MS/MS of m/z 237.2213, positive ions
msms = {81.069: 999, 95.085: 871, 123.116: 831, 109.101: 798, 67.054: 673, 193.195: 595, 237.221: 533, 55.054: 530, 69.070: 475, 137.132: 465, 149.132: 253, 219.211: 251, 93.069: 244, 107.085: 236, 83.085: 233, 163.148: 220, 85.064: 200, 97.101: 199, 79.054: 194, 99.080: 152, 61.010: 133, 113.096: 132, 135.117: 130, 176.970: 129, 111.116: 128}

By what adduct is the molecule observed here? [M+H-H2O]+. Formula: C16H30O2. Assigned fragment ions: 123.116 C9H15+, 109.101 C8H13+, 95.085 C7H11+, 81.069 C6H9+, 67.054 C5H7+. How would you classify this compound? Organic oxygen compounds / Organooxygen compounds. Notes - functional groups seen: alcohol. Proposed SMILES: CC1(C)CCCC2(C)C1CCC(C)(O)C2CCO. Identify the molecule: Ambroxdiol. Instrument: Orbitrap ID-X. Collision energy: stepped or merged NCE 20/30/60.
